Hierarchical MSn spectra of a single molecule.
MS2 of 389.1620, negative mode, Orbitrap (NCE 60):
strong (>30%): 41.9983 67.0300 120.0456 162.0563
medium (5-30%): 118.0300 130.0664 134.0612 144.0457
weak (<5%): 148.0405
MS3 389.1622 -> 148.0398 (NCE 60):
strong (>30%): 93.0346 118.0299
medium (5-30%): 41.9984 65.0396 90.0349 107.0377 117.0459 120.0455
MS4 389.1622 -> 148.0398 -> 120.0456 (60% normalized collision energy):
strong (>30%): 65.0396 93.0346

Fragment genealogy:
C22H21N4O3- -(C14H15N3O)-> C8H6NO2- -(CO)-> C7H6NO-
Question: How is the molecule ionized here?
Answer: [M-H]-
Question: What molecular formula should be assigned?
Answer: C22H22N4O3
Question: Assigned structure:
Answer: C(c1ccccc1CNC(=O)CN1C(=O)C(C)Oc2ccccc21)n1ccnc1
